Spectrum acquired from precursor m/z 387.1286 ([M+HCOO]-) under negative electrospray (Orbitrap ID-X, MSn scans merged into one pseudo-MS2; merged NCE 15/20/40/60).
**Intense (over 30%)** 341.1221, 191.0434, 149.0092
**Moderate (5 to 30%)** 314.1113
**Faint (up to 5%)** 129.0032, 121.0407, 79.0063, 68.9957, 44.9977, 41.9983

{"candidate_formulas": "C15H17F3N4O2 (+0.1 ppm), C16H22O8 (-3.1 ppm), C12H24ClFN4O2S (+3.3 ppm), C8H14F4N10O (+4.6 ppm); 37 CHNOPSFCl formulas within 5 ppm", "formula": "C15H17F3N4O2", "smiles": "CC(C(=O)NC1(C#N)CCCCC1)n1nc(C(F)(F)F)ccc1=O"}
